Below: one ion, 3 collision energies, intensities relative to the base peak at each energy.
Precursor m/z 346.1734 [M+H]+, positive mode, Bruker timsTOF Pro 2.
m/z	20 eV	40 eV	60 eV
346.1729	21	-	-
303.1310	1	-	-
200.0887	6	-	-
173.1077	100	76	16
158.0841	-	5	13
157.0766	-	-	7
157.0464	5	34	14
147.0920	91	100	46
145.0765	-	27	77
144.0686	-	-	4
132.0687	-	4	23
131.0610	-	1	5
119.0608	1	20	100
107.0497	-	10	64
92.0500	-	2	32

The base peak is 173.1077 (C11H13N2+) when the collision energy is low and 119.0608 (C7H7N2+) when it is high.
FRAGMENTS: 173.1077 C11H13N2+, 158.0841 C10H10N2+, 157.0464 C8H7F2O+, 147.0920 C9H11N2+, 145.0765 C9H9N2+, 132.0687 C8H8N2+, 119.0608 C7H7N2+, 107.0497 C7H7O+
FORMULA: C19H21F2N3O
SMILES: CCn1c(C(C)NCc2ccc(OC(F)F)cc2)nc2ccccc21
